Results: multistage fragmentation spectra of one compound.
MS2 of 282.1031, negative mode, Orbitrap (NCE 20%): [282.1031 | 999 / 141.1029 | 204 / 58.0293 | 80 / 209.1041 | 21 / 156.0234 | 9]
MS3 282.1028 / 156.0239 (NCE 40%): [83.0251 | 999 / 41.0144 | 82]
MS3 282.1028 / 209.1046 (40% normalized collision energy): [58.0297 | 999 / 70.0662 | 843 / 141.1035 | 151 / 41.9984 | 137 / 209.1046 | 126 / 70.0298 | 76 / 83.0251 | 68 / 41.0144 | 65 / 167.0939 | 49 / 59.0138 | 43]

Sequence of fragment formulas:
C11H16N5O2S-, minus C6H10N2O gives C5H6N3OS-
{"adduct": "[M-H]-", "formula": "C11H17N5O2S", "smiles": "CC(=O)N1CCCN(C(=O)Nc2nnc(C)s2)CC1"}
